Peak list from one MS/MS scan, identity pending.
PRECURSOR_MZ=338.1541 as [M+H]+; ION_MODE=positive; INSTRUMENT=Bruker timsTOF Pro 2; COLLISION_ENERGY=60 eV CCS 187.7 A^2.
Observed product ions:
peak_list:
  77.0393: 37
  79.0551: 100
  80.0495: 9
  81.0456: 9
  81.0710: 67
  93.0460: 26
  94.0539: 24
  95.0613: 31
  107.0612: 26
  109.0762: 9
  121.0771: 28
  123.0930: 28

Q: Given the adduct [M+H]+, what is the neutral mass? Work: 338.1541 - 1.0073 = 337.1468 Da.
Of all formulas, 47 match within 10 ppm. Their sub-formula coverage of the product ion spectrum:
C9H23N9OS2 +0.4 ppm, 100%
C16H23N3O3S +2.4 ppm, 100%
C17H16FN7 +5.0 ppm, 100%
C16H23N3O3S or C17H16FN7? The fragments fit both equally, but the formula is C16H23N3O3S (+2.4 ppm, RDBE 7).
Fragment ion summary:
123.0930 C7H11N2+, loss of C9H13NO3S
121.0771 C7H9N2+, loss of C9H15NO3S
107.0612 C6H7N2+, loss of C10H17NO3S
95.0613 C5H7N2+, loss of C11H17NO3S
94.0539 C5H6N2+, loss of C11H18NO3S
93.0460 C5H5N2+, loss of C11H19NO3S
81.0710 C6H9+, loss of C10H15N3O3S
79.0551 C6H7+, loss of C10H17N3O3S
77.0393 C6H5+, loss of C10H19N3O3S
Candidate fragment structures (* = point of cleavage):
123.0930 *CC(*)c1cnn(CC)c1
121.0771 *CC(*)c1cnn(CC)c1
107.0612 *C(*)c1cnn(CC)c1
95.0613 *c1cnn(CC)c1
Hit: 4-{[1,1'-bi(cyclopropane)]-2-carbonyl}-3-(1-ethyl-1H-pyrazol-4-yl)-1lambda6-thiomorpholine-1,1-dione, C16H23N3O3S, CCn1cc(C2CS(=O)(=O)CCN2C(=O)C2CC2C2CC2)cn1
